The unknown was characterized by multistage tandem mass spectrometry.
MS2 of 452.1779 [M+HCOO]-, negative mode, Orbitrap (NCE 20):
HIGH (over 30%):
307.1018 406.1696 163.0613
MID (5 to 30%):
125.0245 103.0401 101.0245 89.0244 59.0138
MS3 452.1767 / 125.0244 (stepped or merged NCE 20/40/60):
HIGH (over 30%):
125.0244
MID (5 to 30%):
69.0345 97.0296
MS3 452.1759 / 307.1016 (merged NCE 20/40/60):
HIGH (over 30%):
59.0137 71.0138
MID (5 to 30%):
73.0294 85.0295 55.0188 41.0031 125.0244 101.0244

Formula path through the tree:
C18H30NO12-, minus C12H25NO9 gives C6H5O3-
C18H30NO12-, minus C6H11NO3 gives C12H19O9-
Which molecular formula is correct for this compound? C17H29NO10
2D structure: CC(C)C(C#N)OC1OC(COC2OC(C)C(O)C(O)C2O)C(O)C(O)C1O
